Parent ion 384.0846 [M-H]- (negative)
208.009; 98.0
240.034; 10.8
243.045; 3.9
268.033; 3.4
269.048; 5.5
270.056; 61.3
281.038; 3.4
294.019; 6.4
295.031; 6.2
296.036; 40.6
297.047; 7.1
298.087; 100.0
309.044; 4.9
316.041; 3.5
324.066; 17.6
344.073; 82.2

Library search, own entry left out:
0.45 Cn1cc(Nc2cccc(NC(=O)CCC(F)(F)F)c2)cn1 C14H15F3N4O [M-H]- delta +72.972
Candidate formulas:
C16H15ClF3N5O (+0.4 ppm), C13H24ClF4NOS2 (-1.4 ppm), C16H20FN3O3S2 (-2.9 ppm), C11H24Cl2F2N3O3P (+4.8 ppm); 149 CHNOPSFCl formulas within 10 ppm
Formula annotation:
C16H15ClF3N5O
List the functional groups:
amide; benzene ring; imidazole; pyrazole; trifluoromethyl; aryl chloride
Structure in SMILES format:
CCn1nc(C)cc1C(=O)Nc1nc2c(Cl)cccc2n1CC(F)(F)F
MS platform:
Bruker timsTOF Pro 2
Energy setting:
40 eV
Collision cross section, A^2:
186.2
